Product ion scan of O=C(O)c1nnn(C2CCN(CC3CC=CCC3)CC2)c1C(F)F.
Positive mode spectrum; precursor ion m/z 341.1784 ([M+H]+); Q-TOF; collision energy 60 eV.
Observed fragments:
peak_list = [(74.015,13),(77.038,20,"C6H5+"),(80.050,42,"C5H6N+"),(83.030,13),(85.045,10),(91.055,37,"C7H7+"),(93.069,13,"C7H9+"),(94.065,10,"C6H8N+"),(95.086,32,"C7H11+"),(96.080,16,"C6H10N+"),(97.044,27),(98.096,100,"C6H12N+"),(103.035,14),(106.065,13,"C7H8N+"),(118.065,10),(124.111,11,"C8H14N+")]
Collision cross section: 179.8
